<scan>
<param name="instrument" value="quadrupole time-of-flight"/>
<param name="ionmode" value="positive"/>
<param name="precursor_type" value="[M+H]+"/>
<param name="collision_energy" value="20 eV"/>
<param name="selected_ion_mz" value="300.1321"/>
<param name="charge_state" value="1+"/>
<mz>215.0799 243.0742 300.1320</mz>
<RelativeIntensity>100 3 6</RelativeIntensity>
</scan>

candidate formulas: C14H16F3N3O (+0.9 ppm), C12H21N5S2 (+3.3 ppm), C16H17N3O3 (-7.2 ppm); 31 CHNOPSFCl formulas within 10 ppm
formula: C14H16F3N3O
precursor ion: C14H17F3N3O+
fragments: 243.0742 C11H10F3N2O+, 215.0799 C10H10F3N2+
smiles: O=C(NC1CC1)C1CCCN1c1cccc(C(F)(F)F)n1
